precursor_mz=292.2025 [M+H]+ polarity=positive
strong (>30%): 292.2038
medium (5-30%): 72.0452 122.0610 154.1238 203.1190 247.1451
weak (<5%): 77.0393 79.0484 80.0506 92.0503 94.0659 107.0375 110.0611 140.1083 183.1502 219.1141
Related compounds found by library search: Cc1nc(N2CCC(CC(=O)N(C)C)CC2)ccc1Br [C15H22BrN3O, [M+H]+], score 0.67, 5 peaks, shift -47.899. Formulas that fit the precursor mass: C9H25N9S (-0.5 ppm), C16H25N3O2 (+1.9 ppm), C14H30NO3P (-3.8 ppm), C11H26ClN7 (+4.8 ppm), C9H22FN9O (+7.2 ppm); 8 CHNOPSFCl formulas within 10 ppm. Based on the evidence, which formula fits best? C16H25N3O2. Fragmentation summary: 247.1451 C14H19N2O2+; 203.1190 C12H15N2O+; 122.0610 C7H8NO+. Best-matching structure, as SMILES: COc1cccc(CN2CCC(CC(=O)N(C)C)CC2)n1. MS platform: Bruker timsTOF Pro 2. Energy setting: stepped 20/40/60 eV. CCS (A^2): 168.6.
